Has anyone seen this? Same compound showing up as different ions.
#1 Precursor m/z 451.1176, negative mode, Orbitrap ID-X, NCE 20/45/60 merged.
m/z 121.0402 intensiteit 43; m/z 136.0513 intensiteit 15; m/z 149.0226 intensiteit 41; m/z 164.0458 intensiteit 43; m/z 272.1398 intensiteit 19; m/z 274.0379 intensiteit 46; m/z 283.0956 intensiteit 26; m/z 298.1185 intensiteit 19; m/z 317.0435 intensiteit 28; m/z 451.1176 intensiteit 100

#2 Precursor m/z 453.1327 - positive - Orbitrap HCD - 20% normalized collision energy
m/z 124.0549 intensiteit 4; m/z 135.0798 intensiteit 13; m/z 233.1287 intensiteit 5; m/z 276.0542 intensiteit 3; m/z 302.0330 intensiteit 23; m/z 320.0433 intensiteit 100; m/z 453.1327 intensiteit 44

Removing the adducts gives 452.1249 from 451.1176 as [M-H]-; 452.1254 from 453.1327 as [M+H]+.
Formula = C23H21ClN4O4
Fragments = from the [M-H]- precursor, 317.0435 C14H10ClN4O3-, 274.0379 C13H9ClN3O2-, 164.0458 C7H6N3O2-, 136.0513 C6H6N3O-
Smiles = COc1ccccc1CCNC(=O)c1cn(C)c2c(=O)n(-c3ccc(Cl)cc3)c(=O)[nH]c12
